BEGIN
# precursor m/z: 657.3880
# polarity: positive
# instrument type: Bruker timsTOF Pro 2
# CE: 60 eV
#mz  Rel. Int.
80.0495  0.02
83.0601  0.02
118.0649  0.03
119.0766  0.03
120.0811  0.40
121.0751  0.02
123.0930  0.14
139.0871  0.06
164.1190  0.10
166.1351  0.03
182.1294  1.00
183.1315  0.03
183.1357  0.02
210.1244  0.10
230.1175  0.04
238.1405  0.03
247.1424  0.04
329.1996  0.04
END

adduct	[2M+H]+
formula	C18H24N4O2
smiles	c1(C2(C)CN(C(=O)C(N)Cc3ccccc3)CCO2)cnn(C)c1
